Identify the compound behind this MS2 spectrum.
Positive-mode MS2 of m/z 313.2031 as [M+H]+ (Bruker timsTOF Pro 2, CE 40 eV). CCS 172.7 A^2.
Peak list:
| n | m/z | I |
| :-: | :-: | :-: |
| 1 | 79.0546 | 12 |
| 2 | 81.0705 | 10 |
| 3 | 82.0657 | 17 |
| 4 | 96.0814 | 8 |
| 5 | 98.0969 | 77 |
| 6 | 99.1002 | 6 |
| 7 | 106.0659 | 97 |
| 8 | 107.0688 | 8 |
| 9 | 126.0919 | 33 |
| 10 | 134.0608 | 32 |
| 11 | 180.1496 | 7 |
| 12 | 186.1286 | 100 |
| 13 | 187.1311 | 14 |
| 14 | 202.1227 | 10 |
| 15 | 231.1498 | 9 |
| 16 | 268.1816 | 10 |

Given [M+H]+, one obtains M = 313.2031 - 1.0073 = 312.1958 Da.
19 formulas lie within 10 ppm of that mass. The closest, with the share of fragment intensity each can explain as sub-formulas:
C15H25FN4O2 -1.1 ppm, 72%
C18H24N4O +2.6 ppm, 94%
C8H22F2N10O +3.9 ppm, 67%
C11H21FN10 +7.5 ppm, 77%
With C18H24N4O, the peak at m/z 134.0608 becomes C8H8NO+; with C11H21FN10 it stays unassigned.
The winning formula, C18H24N4O, shows a +2.6 ppm deviation and RDBE 9.
What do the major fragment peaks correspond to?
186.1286 C13H16N+, loss of C5H9N3O
134.0608 C8H8NO+, loss of C10H17N3
126.0919 C7H12NO+, loss of C11H13N3
106.0659 C7H8N+, loss of C11H17N3O
98.0969 C6H12N+, loss of C12H13N3O
82.0657 C5H8N+, loss of C13H17N3O
79.0546 C6H7+, loss of C12H18N4O
Fragment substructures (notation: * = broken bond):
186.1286 *CC1CCCCN1C(*)c1ccccc1
134.0608 *C(C(N)=O)c1ccccc1
98.0969 *CC1CCCCN1*
82.0657 *C1CCCCN1*
Note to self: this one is Cc1cnn(CC2CCCCN2C(C(N)=O)c2ccccc2)c1, C18H24N4O.
